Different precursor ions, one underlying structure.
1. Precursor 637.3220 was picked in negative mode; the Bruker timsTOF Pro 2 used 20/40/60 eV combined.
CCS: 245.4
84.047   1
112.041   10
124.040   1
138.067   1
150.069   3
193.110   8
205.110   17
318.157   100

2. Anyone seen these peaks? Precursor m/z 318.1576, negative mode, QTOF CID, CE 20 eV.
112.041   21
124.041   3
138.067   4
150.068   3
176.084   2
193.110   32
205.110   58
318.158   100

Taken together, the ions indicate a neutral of 319.1646 from 637.3220 as [2M-H]-; 319.1649 from 318.1576 as [M-H]-.
Based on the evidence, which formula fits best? C15H21N5O3
Annotate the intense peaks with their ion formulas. from the [M-H]- precursor, 205.110 C10H13N4O-; 193.110 C9H13N4O-; 150.068 C7H8N3O-; 138.067 C6H8N3O-; 112.041 C5H6NO2-
Assigned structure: C1(N2CC(C(=O)NC)CC2=O)CN(C(=O)c2nc(C)[nH]c2C)C1
Which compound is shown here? 1-[1-(2,5-dimethyl-1H-imidazole-4-carbonyl)azetidin-3-yl]-N-methyl-5-oxopyrrolidine-3-carboxamide
